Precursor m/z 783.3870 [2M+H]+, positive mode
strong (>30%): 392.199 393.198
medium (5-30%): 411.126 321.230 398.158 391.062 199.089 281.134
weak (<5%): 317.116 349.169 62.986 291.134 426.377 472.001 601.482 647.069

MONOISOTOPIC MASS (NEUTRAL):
391.1896
Candidate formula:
C23H25N3O3
What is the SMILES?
COc1cc2c(cc1OC)CN(C(=O)c1c(C)nn(-c3ccccc3)c1C)CC2
Instrument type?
Bruker timsTOF Pro 2
Energy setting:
40 eV
CCS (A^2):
277.4
